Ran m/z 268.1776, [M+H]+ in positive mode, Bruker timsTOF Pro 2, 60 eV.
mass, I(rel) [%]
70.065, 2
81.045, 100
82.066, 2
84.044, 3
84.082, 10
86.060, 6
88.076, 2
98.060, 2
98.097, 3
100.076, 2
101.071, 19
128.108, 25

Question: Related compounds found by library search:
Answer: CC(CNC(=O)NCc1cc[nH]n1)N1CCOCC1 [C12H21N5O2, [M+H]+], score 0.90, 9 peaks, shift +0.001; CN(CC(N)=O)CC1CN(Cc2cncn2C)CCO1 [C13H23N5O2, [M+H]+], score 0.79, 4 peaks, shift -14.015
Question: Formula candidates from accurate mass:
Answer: C9H22FN5O3 (-1.3 ppm), C12H21N5O2 (+3.0 ppm), C11H25NO6 (+8.0 ppm), C9H25N5O2S (-9.6 ppm); 7 CHNOPSFCl formulas within 10 ppm
Question: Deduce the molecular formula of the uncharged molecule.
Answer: C12H21N5O2
Question: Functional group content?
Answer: tertiary amine, urea, morpholine, pyrazole
Question: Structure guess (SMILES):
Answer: CC(CN1CCOCC1)NC(=O)NCc1cc[nH]n1
Question: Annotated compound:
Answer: 1-[1-(morpholin-4-yl)propan-2-yl]-3-[(1H-pyrazol-3-yl)methyl]urea
